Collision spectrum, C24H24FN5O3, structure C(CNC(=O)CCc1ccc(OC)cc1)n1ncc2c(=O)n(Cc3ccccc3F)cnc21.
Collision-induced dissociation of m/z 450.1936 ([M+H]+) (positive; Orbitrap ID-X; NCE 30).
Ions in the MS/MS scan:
strong (>30%): 121.0647 [C8H9O+] 206.1176 [C12H16NO2+] 288.1256 [C14H15FN5O+]
medium (5-30%): 245.0833 [C12H10FN4O+] 271.0989 [C14H12FN4O+] 450.1921 [C24H25FN5O3+]
weak (<5%): 109.0452 [C7H6F+] 194.0369 432.1821 [C24H23FN5O2+]
